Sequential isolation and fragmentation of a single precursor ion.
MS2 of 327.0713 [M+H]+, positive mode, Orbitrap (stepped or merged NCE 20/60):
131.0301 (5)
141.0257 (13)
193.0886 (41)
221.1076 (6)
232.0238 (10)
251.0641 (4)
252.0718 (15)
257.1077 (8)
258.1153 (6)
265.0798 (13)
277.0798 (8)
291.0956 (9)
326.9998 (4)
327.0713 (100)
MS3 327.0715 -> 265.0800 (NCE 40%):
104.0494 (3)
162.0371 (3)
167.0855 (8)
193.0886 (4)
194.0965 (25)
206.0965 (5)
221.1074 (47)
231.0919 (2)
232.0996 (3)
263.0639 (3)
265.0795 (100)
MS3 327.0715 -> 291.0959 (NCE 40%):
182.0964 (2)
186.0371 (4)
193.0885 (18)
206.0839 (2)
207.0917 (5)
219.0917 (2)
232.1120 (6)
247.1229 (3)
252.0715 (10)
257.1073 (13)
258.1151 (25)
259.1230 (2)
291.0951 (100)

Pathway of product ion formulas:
C18H16ClN2S+ -(C2H3Cl)-> C16H13N2S+
C18H16ClN2S+ -(ClH)-> C18H15N2S+
Formula: C18H15ClN2S
Smiles: ClC1CSc2nc(-c3ccccc3)c(-c3ccccc3)n2C1
